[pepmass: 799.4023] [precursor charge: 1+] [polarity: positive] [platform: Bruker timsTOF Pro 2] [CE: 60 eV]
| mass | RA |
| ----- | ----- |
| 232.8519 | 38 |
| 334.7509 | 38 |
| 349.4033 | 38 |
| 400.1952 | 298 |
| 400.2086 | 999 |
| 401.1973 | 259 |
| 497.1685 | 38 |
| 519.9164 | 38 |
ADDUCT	[2M+H]+
FORMULA	C20H23F2N7
